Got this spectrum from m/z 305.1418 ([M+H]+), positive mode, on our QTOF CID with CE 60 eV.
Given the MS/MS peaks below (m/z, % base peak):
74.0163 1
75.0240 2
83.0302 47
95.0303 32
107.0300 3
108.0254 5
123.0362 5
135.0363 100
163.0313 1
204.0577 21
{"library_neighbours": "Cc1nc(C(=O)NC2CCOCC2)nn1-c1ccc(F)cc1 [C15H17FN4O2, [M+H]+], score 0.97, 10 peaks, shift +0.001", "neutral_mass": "304.1336", "formula": "C15H17FN4O2", "fragments": "204.0577 C10H7FN3O+; 95.0303 C6H4F+", "smiles": "Cc1nc(C(=O)N2COCC2(C)C)nn1-c1ccc(F)cc1"}
